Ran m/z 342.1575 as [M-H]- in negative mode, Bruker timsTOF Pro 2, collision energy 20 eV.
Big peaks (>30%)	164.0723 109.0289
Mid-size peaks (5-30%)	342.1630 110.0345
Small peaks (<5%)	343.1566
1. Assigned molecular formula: C17H21N5O3
2. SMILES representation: O=C(NCc1nnc2n1CCCC2)NCC1COc2ccccc2O1
3. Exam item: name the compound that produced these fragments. 1-[(2,3-dihydro-1,4-benzodioxin-2-yl)methyl]-3-({5H,6H,7H,8H-[1,2,4]triazolo[4,3-a]pyridin-3-yl}methyl)urea
